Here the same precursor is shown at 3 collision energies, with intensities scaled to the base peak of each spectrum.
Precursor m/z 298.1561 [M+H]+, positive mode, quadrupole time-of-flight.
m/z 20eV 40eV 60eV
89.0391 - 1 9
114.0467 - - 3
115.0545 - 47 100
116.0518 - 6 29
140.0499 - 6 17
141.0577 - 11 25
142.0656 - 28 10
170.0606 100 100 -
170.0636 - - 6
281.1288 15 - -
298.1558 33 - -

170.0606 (C11H8NO+) rules the low-energy spectrum, and 115.0545 (C9H7+) rules the high-energy one.
Label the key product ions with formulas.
281.1288 C17H17N2O2+; 170.0606 C11H8NO+; 142.0656 C10H8N+; 141.0577 C10H7N+; 140.0499 C10H6N+; 116.0518 C8H6N+; 115.0545 C9H7+
Formula:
C17H19N3O2
Give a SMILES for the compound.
CC1CN(C(=O)c2ccc(C3(C#N)CC3)cc2)CC1C(N)=O
